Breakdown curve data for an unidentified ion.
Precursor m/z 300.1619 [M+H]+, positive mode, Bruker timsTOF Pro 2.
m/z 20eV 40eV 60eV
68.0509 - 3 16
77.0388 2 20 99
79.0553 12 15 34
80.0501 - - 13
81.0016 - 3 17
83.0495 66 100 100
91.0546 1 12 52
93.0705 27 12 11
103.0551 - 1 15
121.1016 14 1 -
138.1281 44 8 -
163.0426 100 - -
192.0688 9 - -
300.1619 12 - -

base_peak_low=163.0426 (C6H11O3S+); base_peak_high=83.0495 (C5H7O+)
Deduce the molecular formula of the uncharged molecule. C15H25NO3S. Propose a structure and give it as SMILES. CC(C(=O)N1CC(C2CC2)C1C1CC1)C(C)S(C)(=O)=O.
